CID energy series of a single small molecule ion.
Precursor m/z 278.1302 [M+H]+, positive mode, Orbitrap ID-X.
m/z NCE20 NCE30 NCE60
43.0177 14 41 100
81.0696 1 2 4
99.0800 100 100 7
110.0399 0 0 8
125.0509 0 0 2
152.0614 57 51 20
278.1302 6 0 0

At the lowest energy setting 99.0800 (C6H11O+) is the base peak; at the highest, 43.0177 (C2H3O+) is.
fragments	152.0614 C7H7FN3+; 99.0800 C6H11O+; 43.0177 C2H3O+
formula	C14H16FN3O2
smiles	CC1CC(C)C(C(=O)Nc2n[nH]c3cc(F)ccc23)O1
